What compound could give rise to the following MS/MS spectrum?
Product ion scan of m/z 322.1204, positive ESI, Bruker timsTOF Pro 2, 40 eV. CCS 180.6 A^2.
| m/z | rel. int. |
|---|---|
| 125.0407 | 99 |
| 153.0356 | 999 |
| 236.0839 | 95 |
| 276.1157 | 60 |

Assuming [M+H]+, subtracting the adduct gives 322.1204 - 1.0073 = 321.1131 Da for the neutral.
Mass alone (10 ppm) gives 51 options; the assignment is C15H16FN3O4, error +2.0 ppm, RDBE 9.
The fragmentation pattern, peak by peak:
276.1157 C14H15FN3O2+, loss of formic acid (or H2O + CO) (CH2O2)
236.0839 C11H11FN3O2+, loss of C4H6O2
153.0356 C8H6FO2+, loss of C7H11N3O2
125.0407 C7H6FO+, loss of C8H11N3O3
Annotation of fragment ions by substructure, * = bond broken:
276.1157 *C(C)(C)n1cc(NC(=O)c2ccc(F)c(OC)c2)cn1
236.0839 *n1cc(NC(=O)c2ccc(F)c(OC)c2)cn1
153.0356 *C(=O)c1ccc(F)c(OC)c1
125.0407 *c1ccc(F)c(OC)c1
Formula C15H16FN3O4 - structure Fc1ccc(C(=O)Nc2cnn(C(C)(C)C(=O)O)c2)cc1OC.
